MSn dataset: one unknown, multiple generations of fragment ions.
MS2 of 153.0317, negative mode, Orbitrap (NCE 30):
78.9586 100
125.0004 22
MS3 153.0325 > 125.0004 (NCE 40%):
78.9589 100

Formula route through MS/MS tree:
C4H10O4P- -(C2H4)-> C2H6O4P-
The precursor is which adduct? [M-H]-
What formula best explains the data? C4H11O4P
What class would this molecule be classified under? Organic phosphoric acids and derivatives / Phosphate esters
Compound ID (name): diethyl hydrogen phosphate
Structural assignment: CCOP(=O)(O)OCC
